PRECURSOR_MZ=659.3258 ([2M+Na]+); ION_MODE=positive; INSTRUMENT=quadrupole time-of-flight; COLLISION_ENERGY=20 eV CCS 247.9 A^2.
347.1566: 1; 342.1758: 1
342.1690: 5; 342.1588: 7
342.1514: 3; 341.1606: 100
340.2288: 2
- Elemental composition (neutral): C16H22N4O3
- Unsaturation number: 8
